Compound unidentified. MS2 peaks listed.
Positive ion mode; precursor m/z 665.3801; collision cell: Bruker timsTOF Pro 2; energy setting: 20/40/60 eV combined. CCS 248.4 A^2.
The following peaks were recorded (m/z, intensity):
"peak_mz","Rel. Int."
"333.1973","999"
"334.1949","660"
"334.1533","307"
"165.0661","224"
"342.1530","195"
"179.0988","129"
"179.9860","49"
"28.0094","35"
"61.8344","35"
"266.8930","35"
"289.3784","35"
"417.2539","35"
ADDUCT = [2M+H]+
PRECURSOR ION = C34H49N8O6+
FRAGMENTS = 165.0661 C8H9N2O2+
FORMULA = C17H24N4O3
GROUPS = amide, secondary amine, pyrrolidine, pyrimidine
SMILES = O=C(NCc1cn(C2CC2)c(=O)[nH]c1=O)C12CCCCC1NCC2
